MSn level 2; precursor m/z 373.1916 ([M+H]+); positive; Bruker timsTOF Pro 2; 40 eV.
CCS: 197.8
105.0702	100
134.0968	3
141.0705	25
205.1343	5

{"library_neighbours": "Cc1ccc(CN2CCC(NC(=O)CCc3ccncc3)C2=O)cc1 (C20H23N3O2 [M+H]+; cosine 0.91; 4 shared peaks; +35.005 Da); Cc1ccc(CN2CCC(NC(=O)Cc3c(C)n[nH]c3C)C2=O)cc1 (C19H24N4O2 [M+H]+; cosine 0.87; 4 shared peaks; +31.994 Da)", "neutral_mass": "372.1838", "candidate_formulas": "C24H24N2O2 (+1.5 ppm), C15H31Cl2FN4O (-4.2 ppm), C29H24 (-9.3 ppm); 70 CHNOPSFCl formulas within 10 ppm", "formula": "C24H24N2O2", "smiles": "Cc1ccc(CN2CCC(NC(=O)Cc3ccc4ccccc4c3)C2=O)cc1"}
